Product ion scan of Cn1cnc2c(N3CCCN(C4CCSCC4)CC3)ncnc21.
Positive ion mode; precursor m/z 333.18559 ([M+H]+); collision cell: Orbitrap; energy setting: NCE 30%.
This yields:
s >30%:
91.05393 [C7H7+]; 158.09975 [C8H16NS+]; 190.10883 [C9H12N5+]; 333.18579 [C16H25N6S+]
m 5-30%:
156.08405 [C8H14NS+]; 178.10886 [C8H12N5+]; 218.14031 [C11H16N5+]; 277.11926
